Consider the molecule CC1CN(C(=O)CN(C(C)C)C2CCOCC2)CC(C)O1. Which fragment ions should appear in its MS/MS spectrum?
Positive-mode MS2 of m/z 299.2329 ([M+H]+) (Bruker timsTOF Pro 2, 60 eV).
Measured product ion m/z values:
strong (>30%): 128.108 116.108 114.092 112.113 98.097 70.066
medium (5-30%): 156.139 110.097 96.082 86.098 86.061 84.082 67.056
weak (<5%): 95.074 94.067 85.090 83.050 81.071 79.055 72.082
